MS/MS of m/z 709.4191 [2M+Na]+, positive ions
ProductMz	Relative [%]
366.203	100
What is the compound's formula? C21H29NO3. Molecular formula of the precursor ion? C42H58N2NaO6+. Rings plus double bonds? 8. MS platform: Bruker timsTOF Pro 2. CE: 40 eV. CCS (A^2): 276.1.
